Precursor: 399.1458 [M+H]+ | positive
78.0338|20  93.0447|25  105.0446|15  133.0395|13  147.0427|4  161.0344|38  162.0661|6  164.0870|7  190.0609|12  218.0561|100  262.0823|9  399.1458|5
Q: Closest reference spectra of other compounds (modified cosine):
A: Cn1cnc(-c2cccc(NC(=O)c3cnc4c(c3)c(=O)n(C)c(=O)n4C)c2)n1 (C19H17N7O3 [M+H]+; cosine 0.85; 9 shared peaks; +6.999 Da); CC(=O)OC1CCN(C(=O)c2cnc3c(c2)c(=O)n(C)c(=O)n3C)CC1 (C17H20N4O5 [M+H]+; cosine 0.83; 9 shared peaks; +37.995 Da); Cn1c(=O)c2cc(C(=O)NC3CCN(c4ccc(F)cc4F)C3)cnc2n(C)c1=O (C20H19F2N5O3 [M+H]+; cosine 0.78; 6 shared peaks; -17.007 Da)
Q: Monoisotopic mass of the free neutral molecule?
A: 398.1390
Q: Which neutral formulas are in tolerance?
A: C16H24ClN6O2P (-0.4 ppm), C13H27N4O6PS (-0.9 ppm), C20H19FN4O4 (-1.3 ppm), C23H18N4O3 (+1.6 ppm); 76 CHNOPSFCl formulas within 5 ppm
Q: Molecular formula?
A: C20H19FN4O4
Q: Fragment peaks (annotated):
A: 262.0823 C12H12N3O4+; 218.0561 C10H8N3O3+; 190.0609 C9H8N3O2+; 164.0870 C10H11FN+; 161.0344 C8H5N2O2+
Q: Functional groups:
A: amide, benzene ring, pyridine, morpholine, pyrimidine, aryl fluoride
Q: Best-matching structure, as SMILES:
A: Cn1c(=O)c2cc(C(=O)N3CCOC(c4ccccc4F)C3)cnc2n(C)c1=O
Q: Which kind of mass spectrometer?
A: Orbitrap ID-X, MSn scans merged into one pseudo-MS2
Q: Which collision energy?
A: NCE 20/30/40/60 merged
